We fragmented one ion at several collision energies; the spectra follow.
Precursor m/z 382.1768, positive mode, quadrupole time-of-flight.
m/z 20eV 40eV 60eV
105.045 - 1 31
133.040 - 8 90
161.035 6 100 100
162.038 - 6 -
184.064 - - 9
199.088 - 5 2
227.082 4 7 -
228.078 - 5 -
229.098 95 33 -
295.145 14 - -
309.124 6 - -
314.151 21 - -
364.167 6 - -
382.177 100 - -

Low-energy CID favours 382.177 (C21H24N3O4+), whereas high-energy CID favours 161.035 (C8H5N2O2+).
1. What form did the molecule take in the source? [M+H]+
2. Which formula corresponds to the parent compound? C21H23N3O4
3. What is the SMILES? n1(C2CCCC2)c(=O)[nH]c2cc(C(=O)N3CCOC(c4ccco4)C3)ccc21
4. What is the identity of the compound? 1-cyclopentyl-5-[2-(furan-2-yl)morpholine-4-carbonyl]-2,3-dihydro-1H-1,3-benzodiazol-2-one
